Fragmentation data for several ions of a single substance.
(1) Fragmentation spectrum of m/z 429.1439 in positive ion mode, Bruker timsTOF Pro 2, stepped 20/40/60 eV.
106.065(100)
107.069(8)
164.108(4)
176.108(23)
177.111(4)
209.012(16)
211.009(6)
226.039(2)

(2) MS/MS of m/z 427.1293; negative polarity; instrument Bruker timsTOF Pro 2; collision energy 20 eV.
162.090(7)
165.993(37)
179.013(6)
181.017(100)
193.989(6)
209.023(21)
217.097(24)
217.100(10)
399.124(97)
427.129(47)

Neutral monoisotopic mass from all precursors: 428.1366 from 429.1439 as [M+H]+, 428.1366 from 427.1293 as [M-H]-.
1. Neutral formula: C20H21ClN6O3
2. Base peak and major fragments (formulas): from the [M+H]+ precursor, 176.108 C11H14NO+, 164.108 C10H14NO+, 106.065 C7H8N+
3. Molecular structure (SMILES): COc1cc(-n2cnnn2)c(Cl)cc1C(=O)NCc1ccc(NC(=O)C(C)C)cc1
4. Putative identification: 5-chloro-2-methoxy-N-{[4-(2-methylpropanamido)phenyl]methyl}-4-(1H-1,2,3,4-tetrazol-1-yl)benzamide
